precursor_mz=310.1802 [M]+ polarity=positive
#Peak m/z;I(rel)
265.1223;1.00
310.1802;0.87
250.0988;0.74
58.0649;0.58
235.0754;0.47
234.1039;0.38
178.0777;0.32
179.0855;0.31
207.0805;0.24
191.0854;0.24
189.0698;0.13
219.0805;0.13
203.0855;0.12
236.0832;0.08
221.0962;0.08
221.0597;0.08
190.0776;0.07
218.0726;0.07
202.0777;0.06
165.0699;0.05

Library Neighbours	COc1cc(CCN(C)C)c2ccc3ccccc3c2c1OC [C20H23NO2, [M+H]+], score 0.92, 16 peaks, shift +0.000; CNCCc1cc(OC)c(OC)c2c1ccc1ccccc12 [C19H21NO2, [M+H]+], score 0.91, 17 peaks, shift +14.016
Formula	C20H24NO2+
Fragments	265.1223 C18H17O2+, 250.0988 C17H14O2+, 58.0649 C3H8N+
Neutral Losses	C2H7N (dimethylamine or ethylamine) to 265.1223
Diagnostic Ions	58.0649 = dimethyliminium
Class	Aporphines
Name	N-Methylnuciferine
Smiles	COc1cc2c3c(c1OC)-c1ccccc1CC3[N+](C)(C)CC2
Instrument	Orbitrap ID-X, MSn scans merged into one pseudo-MS2
Collision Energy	stepped or merged NCE 20/30/40/60
